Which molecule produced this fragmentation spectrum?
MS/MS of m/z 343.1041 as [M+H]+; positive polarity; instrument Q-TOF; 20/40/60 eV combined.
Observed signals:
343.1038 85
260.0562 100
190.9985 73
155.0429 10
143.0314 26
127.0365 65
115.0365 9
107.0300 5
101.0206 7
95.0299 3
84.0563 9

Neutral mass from [M+H]+: 343.1041 - 1.0073 = 342.0968 Da.
formula_candidates=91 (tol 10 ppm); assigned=C14H16F2N4O2S; error=+1.8 ppm; rdbe=8
With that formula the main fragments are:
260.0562 C11H12F2NO2S+, loss of C3H5N3
190.9985 C7H5F2O2S+, loss of C7H12N4
127.0365 C7H5F2+, loss of C7H12N4O2S
115.0365 C6H5F2+, loss of C8H12N4O2S
84.0563 C3H6N3+, loss of C11H11F2NO2S
Substructure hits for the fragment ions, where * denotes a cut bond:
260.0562 *C1CCCN1S(=O)(=O)c1cc(F)c(C)cc1F
190.9985 *S(=O)(=O)c1cc(F)c(C)cc1F
127.0365 *c1cc(F)c(C)cc1F
115.0365 *c1cc(F)c(*)cc1F
Compound: Cc1cc(F)c(S(=O)(=O)N2CCCC2c2nncn2C)cc1F; Formula: C14H16F2N4O2S
